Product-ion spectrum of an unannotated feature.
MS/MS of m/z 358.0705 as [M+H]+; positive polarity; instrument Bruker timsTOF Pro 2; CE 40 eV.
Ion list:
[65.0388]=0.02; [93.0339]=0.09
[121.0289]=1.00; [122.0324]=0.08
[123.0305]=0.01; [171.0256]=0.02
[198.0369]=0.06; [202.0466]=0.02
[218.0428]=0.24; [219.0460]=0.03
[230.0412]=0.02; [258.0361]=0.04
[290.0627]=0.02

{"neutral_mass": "357.0624", "formula": "C16H11F4NO4", "smiles": "c1cccc(OC(F)F)c1C(=O)Nc1cc(C(=O)OC)c(F)cc1F"}
